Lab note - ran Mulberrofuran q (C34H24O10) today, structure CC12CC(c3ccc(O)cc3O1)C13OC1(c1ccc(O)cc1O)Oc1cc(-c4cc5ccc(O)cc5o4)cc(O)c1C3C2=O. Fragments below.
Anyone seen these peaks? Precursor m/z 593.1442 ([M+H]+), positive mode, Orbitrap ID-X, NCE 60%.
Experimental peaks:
'81.0336' '3' / '105.0700' '2' / '123.0441' '4' / '137.0234' '26' / '147.0440' '2' / '161.0597' '100' / '175.0393' '2' / '201.0544' '2' / '213.0546' '8' / '227.0338' '6' / '229.0495' '5' / '242.0568' '2' / '255.0650' '8' / '257.0441' '20' / '345.0747' '6' / '399.0844' '3'
